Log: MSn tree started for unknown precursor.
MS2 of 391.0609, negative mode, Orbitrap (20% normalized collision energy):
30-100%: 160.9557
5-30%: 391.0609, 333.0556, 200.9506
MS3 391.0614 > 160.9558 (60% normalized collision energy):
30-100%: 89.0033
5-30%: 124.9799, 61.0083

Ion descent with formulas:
C19H17Cl2N2O3- -(C13H14N2O2)-> C6H3Cl2O-
Adduct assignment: [M-H]-
Deduce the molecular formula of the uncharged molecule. C19H18Cl2N2O3
Translate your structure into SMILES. O=C(COc1ccc(Cl)cc1Cl)Nc1cccc(N2CCCCC2=O)c1
